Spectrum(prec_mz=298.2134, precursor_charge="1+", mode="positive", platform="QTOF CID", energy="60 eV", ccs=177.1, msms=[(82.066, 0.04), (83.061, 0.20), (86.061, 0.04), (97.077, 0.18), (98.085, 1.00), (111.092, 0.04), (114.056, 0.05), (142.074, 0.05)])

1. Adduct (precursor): [M+H]+
2. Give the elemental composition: C15H27N3O3
3. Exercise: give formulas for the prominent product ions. 98.085 C5H10N2+, 97.077 C5H9N2+, 83.061 C4H7N2+
4. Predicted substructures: carboxylic acid, amide, tertiary amine, piperidine, piperazine
5. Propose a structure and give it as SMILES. CC1CC(C)CN(C(=O)CN2CCN(CC(=O)O)CC2)C1
